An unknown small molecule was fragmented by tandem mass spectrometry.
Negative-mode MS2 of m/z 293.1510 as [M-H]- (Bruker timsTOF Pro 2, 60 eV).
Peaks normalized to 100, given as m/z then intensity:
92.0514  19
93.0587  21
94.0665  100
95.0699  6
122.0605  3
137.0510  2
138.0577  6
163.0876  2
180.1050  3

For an [M-H]- ion, the uncharged species has mass 293.1510 + 1.0073 = 294.1583 Da.
Filtering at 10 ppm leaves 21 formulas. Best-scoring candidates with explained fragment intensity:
C15H22N2O4 +1.1 ppm, 95%
C8H22N8O2S -1.2 ppm, 95%
C9H23N6O3P +4.6 ppm, 95%
Tied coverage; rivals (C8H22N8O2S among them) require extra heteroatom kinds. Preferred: C15H22N2O4, +1.1 ppm, RDBE 6.
Annotated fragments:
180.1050 C10H14NO2-, loss of C5H7NO2
138.0577 C7H8NO2-, loss of C8H13NO2
122.0605 C7H8NO-, loss of C8H13NO3
94.0665 C6H8N-, loss of C9H13NO4
93.0587 C6H7N-, loss of C9H14NO4
92.0514 C6H6N-, loss of C9H15NO4
Bond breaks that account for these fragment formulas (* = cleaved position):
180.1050 *c1[nH]c(C)c(C(=O)OC(C)C)c1C
138.0577 *OC(=O)c1c(C)[nH]c(*)c1C
94.0665 *c1[nH]c(C)c(*)c1C
93.0587 *c1[nH]c(C)c(*)c1C
We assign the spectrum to propan-2-yl 2,4-dimethyl-5-(morpholine-4-carbonyl)-1H-pyrrole-3-carboxylate, formula C15H22N2O4, SMILES Cc1[nH]c(C(=O)N2CCOCC2)c(C)c1C(=O)OC(C)C.
